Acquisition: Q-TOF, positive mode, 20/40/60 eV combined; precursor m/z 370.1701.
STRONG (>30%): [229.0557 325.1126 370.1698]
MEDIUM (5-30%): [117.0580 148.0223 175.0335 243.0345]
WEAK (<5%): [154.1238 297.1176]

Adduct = [M+H]+
Formula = C19H23N5OS
Groups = amide, aniline nitrogen, benzene ring, imidazole
Smiles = CN(C)C(=O)C1(CNc2nn3cc(-c4ccccc4)nc3s2)CCCC1
